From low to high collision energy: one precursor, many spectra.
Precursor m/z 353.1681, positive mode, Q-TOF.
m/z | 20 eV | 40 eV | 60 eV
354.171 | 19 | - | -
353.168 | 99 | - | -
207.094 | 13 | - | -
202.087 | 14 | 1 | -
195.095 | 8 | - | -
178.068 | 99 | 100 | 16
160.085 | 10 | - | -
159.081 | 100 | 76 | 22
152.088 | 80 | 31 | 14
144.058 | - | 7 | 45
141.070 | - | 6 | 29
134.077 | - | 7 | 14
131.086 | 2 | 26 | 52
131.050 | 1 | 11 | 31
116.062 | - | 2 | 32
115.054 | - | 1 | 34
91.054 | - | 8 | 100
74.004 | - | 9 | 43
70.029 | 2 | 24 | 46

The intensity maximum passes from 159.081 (C11H11O+) at low energy to 91.054 (C7H7+) at high energy.
Adduct: [M+H]+
Fragments: 207.094 C8H13F2N2O2+; 178.068 C7H10F2NO2+; 159.081 C11H11O+; 152.088 C6H12F2NO+; 144.058 C7H9FO2+; 141.070 C11H9+; 134.077 C6H10F2N+; 131.050 C9H7O+
Formula: C18H22F2N2O3
Smiles: Cc1oc2ccccc2c1CCNC(=O)N1CCOC(C)(C(F)F)C1
Name: 2-(difluoromethyl)-2-methyl-N-[2-(2-methyl-1-benzofuran-3-yl)ethyl]morpholine-4-carboxamide
